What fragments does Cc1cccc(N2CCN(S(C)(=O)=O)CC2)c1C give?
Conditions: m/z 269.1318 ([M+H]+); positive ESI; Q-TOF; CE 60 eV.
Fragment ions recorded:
[
77.0386 12
79.0542 13
91.0544 8
103.0544 10
105.0700 33
107.0854 4
117.0575 7
118.0651 15
120.0922 3
132.0810 48
133.0884 27
148.1123 100
]
Collision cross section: 157.6
